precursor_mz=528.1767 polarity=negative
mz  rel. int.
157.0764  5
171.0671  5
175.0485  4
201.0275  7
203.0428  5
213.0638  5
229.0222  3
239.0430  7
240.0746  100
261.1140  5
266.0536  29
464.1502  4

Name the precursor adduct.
[M-H]-
Determine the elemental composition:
C28H22F3N7O
Formula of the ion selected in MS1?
C28H21F3N7O-
Interpret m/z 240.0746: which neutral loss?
C17H12N4O
Assigned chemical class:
Benzene and substituted derivatives / Anilides
Which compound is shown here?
Nilotinib
Report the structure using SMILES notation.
Cc1cn(-c2cc(NC(=O)c3ccc(C)c(Nc4nccc(-c5cccnc5)n4)c3)cc(C(F)(F)F)c2)cn1
Which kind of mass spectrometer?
Orbitrap ID-X
CE:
NCE 60
